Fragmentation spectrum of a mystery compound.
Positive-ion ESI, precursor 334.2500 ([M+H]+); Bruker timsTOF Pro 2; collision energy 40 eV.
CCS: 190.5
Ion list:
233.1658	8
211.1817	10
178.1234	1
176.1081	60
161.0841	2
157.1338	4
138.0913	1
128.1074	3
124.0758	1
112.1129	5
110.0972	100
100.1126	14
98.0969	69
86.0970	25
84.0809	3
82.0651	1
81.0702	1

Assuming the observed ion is [M+H]+, M is 334.2500 - 1.0073 = 333.2427 Da.
10 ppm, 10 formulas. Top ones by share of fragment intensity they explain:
C16H32FN3O3 -0.1 ppm, 76%
C19H31N3O2 +3.3 ppm, 100%
C14H32ClN7 +5.9 ppm, 95%
C12H28FN9O +7.9 ppm, 80%
A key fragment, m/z 211.1817, matches C12H23N2O+ derived from C19H31N3O2 and has no counterpart in C14H32ClN7.
On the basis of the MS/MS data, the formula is C19H31N3O2 (+3.3 ppm; 6 rings and double bonds).
Annotated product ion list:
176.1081 C11H14NO+, loss of C8H18N2O
110.0972 C7H12N+, loss of C12H20N2O2
100.1126 C6H14N+, loss of C13H18N2O2
98.0969 C6H12N+, loss of C13H20N2O2
86.0970 C5H12N+, loss of C14H20N2O2
Substructure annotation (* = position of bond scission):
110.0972 *C1CCN(C(*)C)CC1
86.0970 *C1CCN(*)CC1
In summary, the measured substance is N(CC(C)C)C(=O)C(C)N1CCC(Nc2cccc(OC)c2)CC1, of composition C19H31N3O2.
